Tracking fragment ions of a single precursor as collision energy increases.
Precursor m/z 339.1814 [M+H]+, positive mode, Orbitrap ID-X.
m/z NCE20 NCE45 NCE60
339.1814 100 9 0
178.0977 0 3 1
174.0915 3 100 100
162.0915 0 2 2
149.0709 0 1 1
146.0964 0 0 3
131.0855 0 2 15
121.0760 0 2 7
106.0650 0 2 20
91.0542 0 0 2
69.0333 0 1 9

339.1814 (C19H23N4O2+) rules the low-energy spectrum, and 174.0915 (C11H12NO+) rules the high-energy one.
FRAGMENTS: 174.0915 C11H12NO+; 131.0855 C10H11+; 106.0650 C7H8N+
FORMULA: C19H22N4O2
SMILES: O=C(NCc1ccc(N2CCCC2=O)cc1)C1CCn2cncc2C1
